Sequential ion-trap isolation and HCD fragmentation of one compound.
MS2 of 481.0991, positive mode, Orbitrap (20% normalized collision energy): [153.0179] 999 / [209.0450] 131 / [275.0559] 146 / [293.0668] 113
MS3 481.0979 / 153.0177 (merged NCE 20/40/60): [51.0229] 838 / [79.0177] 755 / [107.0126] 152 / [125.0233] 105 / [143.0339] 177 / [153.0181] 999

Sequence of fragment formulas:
C21H21O13+, minus C14H16O9 gives C7H5O4+
1. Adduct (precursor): [M+H]+
2. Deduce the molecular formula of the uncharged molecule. C21H20O13
3. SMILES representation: COc1c(O)cc2c(c1O)C1OC(COC(=O)c3cc(O)c(O)c(O)c3)C(O)C(O)C1OC2=O
4. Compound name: 11-o-Galloylbergenin
